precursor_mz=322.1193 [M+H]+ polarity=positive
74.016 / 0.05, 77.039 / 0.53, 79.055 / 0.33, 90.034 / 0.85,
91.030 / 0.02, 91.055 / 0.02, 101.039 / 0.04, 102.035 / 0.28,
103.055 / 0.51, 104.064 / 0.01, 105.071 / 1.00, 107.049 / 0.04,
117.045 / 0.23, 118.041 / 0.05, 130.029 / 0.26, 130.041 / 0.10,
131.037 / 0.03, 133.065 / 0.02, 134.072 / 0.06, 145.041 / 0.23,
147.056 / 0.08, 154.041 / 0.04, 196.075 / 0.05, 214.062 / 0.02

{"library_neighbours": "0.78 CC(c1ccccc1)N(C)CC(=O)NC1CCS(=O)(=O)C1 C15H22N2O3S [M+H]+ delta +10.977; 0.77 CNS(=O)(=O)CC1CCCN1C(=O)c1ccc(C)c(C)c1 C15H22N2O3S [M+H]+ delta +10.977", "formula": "C18H15N3O3", "fragments": "105.071 C8H9+, 103.055 C8H7+, 77.039 C6H5+", "diagnostic_ions": "77.039 = phenyl", "smiles": "O=C(NC1COc2ccccc2C1)c1n[nH]c(=O)c2ccccc12", "name": "N-(3,4-dihydro-2H-1-benzopyran-3-yl)-4-oxo-3,4-dihydrophthalazine-1-carboxamide", "instrument": "Bruker timsTOF Pro 2", "collision_energy": "60 eV", "ccs": "181.3"}
